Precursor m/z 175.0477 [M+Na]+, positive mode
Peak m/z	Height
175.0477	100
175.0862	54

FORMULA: C7H8N2O2
INSTRUMENT: Orbitrap ID-X
COLLISION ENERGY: NCE 20%
